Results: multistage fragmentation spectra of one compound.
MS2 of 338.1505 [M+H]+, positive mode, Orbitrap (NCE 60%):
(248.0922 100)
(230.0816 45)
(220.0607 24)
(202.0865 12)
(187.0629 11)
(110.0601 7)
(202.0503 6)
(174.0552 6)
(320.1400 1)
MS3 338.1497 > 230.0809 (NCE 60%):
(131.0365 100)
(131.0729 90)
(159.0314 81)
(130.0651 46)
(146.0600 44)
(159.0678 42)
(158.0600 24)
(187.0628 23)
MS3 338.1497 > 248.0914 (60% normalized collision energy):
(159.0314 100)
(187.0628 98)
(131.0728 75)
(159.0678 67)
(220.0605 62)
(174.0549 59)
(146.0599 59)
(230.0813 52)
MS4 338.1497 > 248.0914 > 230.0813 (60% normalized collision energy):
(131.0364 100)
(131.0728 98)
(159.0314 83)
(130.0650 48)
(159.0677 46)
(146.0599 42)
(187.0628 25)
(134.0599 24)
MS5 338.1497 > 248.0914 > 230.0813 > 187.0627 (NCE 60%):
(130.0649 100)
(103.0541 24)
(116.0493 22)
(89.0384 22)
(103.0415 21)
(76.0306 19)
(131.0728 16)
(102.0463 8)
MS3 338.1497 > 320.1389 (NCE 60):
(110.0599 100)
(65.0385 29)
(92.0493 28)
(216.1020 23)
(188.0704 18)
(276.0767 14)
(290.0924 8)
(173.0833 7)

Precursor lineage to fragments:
C19H20N3O3+ -(C6H8N2)-> C13H12NO3+
C19H20N3O3+ -(H2O)-> C19H18N3O2+
What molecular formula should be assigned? C19H19N3O3. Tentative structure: CCn1cc(C(=O)NCc2ccccn2)c(=O)c2cc(OC)ccc21.
